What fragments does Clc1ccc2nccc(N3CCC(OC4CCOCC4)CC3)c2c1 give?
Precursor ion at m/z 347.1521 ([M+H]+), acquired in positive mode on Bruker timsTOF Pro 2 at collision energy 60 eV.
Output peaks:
# Tall (above 30% of base peak)
191.0378
# Medium (5-30%)
263.0956, 156.0692, 164.0273, 155.0615, 179.0381, 129.0582, 205.0536
